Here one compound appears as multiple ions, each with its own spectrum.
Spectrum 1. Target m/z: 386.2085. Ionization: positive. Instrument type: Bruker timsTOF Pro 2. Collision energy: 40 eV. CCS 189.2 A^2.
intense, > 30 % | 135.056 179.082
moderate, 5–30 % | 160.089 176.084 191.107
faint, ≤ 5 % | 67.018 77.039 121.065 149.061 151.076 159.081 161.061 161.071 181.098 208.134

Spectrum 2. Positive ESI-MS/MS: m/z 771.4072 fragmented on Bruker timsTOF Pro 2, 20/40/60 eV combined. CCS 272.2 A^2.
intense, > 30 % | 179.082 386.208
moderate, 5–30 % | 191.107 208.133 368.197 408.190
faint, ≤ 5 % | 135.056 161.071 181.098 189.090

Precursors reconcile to 385.2012 from 386.2085 as [M+H]+; 385.2000 from 771.4072 as [2M+H]+.
Give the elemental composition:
C21H27N3O4
Major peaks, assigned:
from the [2M+H]+ precursor, 386.208 C21H28N3O4+; 368.197 C21H26N3O3+; 208.133 C12H18NO2+; 191.107 C12H15O2+; 179.082 C9H11N2O2+
Translate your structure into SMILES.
COc1cc(CC2CN(C(=O)c3n[nH]c4c3CC(C)OC4C)C2)cc(OC)c1
